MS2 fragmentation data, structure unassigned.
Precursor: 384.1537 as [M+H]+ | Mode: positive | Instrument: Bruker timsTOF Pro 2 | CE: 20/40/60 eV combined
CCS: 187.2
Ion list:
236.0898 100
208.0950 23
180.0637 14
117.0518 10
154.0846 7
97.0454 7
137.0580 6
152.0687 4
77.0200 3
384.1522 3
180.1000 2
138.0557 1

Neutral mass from [M+H]+: 384.1537 - 1.0073 = 383.1464 Da.
formula_candidates=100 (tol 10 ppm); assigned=C18H20F3N3O3; error=+2.0 ppm; rdbe=9
Fragment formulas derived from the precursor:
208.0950 C9H13F3NO+, loss of C9H8N2O2
180.0637 C7H9F3NO+, loss of C11H12N2O2
154.0846 C6H11F3N+, loss of C12H10N2O3
152.0687 C6H9F3N+, loss of C12H12N2O3
137.0580 C6H8F3+, loss of C12H13N3O3
117.0518 C6H7F2+, loss of C12H14FN3O3
77.0200 C3H3F2+, loss of C15H18FN3O3
Substructure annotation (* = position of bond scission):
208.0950 *CCC(=O)N1CCCC(C(F)(F)F)C1
180.0637 *C(=O)N1CCCC(C(F)(F)F)C1
154.0846 *N1CCCC(C(F)(F)F)C1
152.0687 *N1CCCC(C(F)(F)F)C1
Structure: COc1ccc(-c2noc(CCC(=O)N3CCCC(C(F)(F)F)C3)n2)cc1 (C18H20F3N3O3).
